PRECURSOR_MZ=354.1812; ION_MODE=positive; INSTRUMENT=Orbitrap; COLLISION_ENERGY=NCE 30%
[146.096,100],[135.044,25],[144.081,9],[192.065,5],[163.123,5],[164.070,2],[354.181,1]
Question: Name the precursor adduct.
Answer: [M+H]+
Question: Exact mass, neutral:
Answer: 353.1739
Question: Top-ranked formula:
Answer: C20H23N3O3
Question: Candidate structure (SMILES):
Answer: COc1ccccc1C(=O)NCC(=O)NC1CN(C)Cc2ccccc21
